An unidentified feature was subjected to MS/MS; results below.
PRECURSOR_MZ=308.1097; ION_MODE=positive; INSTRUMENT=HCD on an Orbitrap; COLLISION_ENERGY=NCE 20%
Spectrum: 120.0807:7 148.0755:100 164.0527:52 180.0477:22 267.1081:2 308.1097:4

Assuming [M+H]+, subtracting the adduct gives 308.1097 - 1.0073 = 307.1024 Da for the neutral.
5 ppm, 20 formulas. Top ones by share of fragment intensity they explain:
C9H15F2N7OS -0.9 ppm, 99%
C11H13N7O4 -1.6 ppm, 99%
C19H17NOS -2.2 ppm, 99%
C13H16F3NO4 -2.3 ppm, 60%
Coverage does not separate C19H17NOS from C11H13N7O4; the formula is C19H17NOS (-2.2 ppm, RDBE 12).
Explained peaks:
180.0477 C9H10NOS+, loss of C10H8
164.0527 C9H10NS+, loss of C10H8O
120.0807 C8H10N+, loss of C11H8OS
Identified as tolnaftate (C19H17NOS); SMILES: Cc1cccc(N(C)C(=S)Oc2ccc3ccccc3c2)c1
What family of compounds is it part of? Benzenoids / Naphthalenes
